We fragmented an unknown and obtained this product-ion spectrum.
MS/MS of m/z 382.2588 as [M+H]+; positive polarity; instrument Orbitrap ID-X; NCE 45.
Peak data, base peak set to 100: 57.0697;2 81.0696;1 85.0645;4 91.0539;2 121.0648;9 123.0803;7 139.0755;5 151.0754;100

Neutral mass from [M+H]+: 382.2588 - 1.0073 = 381.2515 Da.
We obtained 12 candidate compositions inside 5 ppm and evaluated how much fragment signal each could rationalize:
C21H35NO5 0.0 ppm, 100%
C14H35N7O3S -1.8 ppm, 6%
C15H36N5O4P +2.7 ppm, 6%
C22H31N5O -3.5 ppm, 19%
C22H36FNOS +3.6 ppm, 19%
m/z 151.0754 fits C9H11O2+ from C21H35NO5 but has no sub-formula in C22H31N5O.
Most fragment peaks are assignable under C21H35NO5, so it is kept (0.0 ppm, RDBE 5).
Explaining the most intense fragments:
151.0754 C9H11O2+, loss of C12H25NO3
139.0755 C8H11O2+, loss of C13H25NO3
123.0803 C8H11O+, loss of C13H25NO4
121.0648 C8H9O+, loss of C13H27NO4
85.0645 C5H9O+, loss of C16H27NO4
Likely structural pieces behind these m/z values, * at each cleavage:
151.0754 *Cc1cc(OC)ccc1OC
139.0755 *c1cc(OC)ccc1OC
Match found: C21H35NO5 / COc1ccc(OC)c(COCC(O)CN2C(C)(C)CC(O)CC2(C)C)c1
